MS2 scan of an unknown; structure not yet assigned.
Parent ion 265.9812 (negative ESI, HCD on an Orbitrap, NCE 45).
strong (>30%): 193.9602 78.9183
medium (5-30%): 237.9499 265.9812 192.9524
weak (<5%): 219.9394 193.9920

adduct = [M-H]-
formula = C11H10BrNO2
class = Organoheterocyclic compounds / Indoles and derivatives
groups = ester; benzene ring; indole; aryl bromide
smiles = CCOC(=O)c1c[nH]c2cc(Br)ccc12
name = ethyl 6-bromo-1H-indole-3-carboxylate
reported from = Iotrochota purpurea
